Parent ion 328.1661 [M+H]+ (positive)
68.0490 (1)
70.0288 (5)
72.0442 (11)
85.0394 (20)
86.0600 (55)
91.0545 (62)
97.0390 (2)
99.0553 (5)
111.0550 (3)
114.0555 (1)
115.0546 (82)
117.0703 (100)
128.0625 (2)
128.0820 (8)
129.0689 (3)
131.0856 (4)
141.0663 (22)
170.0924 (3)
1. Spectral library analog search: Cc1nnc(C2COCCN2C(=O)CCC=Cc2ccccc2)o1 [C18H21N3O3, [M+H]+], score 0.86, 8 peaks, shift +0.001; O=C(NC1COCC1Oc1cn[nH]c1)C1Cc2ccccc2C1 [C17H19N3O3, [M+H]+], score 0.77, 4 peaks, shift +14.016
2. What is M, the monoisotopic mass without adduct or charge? 327.1583
3. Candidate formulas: C11H27ClN5O2P (-0.8 ppm), C18H21N3O3 (+1.6 ppm), C15H22FN3O4 (-1.9 ppm), C9H26N7O2PS (-5.5 ppm), C11H18FN9O2 (+6.3 ppm); 36 CHNOPSFCl formulas within 10 ppm
4. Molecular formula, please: C18H21N3O3
5. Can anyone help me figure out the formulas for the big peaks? 141.0663 C6H9N2O2+, 128.0820 C5H10N3O+, 117.0703 C9H9+, 115.0546 C9H7+, 91.0545 C7H7+, 86.0600 C4H8NO+, 85.0394 C3H5N2O+, 72.0442 C3H6NO+
6. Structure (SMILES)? Cc1nnc(C2CN(C(=O)CCC=Cc3ccccc3)CCO2)o1
7. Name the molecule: 1-[2-(5-methyl-1,3,4-oxadiazol-2-yl)morpholin-4-yl]-5-phenylpent-4-en-1-one
8. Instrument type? Bruker timsTOF Pro 2
9. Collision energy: 60 eV
10. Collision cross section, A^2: 172.9
